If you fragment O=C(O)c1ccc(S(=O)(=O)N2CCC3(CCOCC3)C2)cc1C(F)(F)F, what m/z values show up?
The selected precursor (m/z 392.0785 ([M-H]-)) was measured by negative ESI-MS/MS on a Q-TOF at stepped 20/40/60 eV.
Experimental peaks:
144.019 [151][C7H3F3-] 204.070 [22][C8H14NO3S-] 207.981 [134][C7H3F3O2S-] 348.090 [1000][C15H17F3NO3S-] 349.083 [80][C14H17F2NO5S-]
